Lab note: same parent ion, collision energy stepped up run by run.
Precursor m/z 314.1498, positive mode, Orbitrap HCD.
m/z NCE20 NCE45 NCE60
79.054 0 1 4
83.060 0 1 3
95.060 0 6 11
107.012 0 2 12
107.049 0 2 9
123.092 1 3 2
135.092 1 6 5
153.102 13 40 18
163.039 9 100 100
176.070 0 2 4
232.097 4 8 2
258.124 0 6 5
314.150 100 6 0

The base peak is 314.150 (C17H20N3O3+) when the collision energy is low and 163.039 (C9H7O3+) when it is high.
{"adduct": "[M+H]+", "fragments": "163.039 C9H7O3+; 107.012 C6H3O2+; 95.060 C5H7N2+", "formula": "C17H19N3O3", "smiles": "Cc1cnn(CC2CN(C(=O)c3cccc4c3OCCO4)C2)c1"}
